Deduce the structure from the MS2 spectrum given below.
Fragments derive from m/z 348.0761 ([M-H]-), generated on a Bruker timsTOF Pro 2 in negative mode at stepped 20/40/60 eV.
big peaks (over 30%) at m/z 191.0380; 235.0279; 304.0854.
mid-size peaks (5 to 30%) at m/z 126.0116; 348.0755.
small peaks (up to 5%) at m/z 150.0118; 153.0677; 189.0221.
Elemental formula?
C16H16ClN3O4
Top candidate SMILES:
Cc1c(C(=O)N2CCOCC2C(=O)O)cnn1-c1cccc(Cl)c1
